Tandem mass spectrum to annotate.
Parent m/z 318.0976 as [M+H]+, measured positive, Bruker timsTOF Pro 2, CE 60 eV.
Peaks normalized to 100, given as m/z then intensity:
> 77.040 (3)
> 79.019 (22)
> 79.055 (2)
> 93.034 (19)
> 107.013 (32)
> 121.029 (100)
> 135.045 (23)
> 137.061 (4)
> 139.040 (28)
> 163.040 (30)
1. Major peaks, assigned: 163.040 C9H7O3+; 139.040 C7H7O3+; 135.045 C8H7O2+; 121.029 C7H5O2+; 107.013 C6H3O2+
2. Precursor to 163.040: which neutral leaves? C7H9NO3
3. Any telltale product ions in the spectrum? 77.040 = phenyl
4. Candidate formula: C16H15NO6
5. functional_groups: carboxylic acid, amide, benzene ring, furan
6. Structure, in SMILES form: Cc1oc(CNC(=O)c2ccc3c(c2)OCCO3)cc1C(=O)O
